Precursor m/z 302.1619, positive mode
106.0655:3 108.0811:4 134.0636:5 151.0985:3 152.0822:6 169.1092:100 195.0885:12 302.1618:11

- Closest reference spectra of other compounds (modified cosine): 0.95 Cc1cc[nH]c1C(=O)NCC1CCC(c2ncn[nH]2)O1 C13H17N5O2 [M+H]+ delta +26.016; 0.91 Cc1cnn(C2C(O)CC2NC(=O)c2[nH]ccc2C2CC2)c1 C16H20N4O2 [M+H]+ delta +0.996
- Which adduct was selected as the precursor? [M+H]+
- Monoisotopic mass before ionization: 301.1539
- So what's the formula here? C15H19N5O2
- Propose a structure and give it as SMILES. O=C(NCC1CCC(c2ncn[nH]2)O1)c1[nH]ccc1C1CC1
- Instrument: Bruker timsTOF Pro 2
- Which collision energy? 20 eV
- Collision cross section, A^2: 172.1
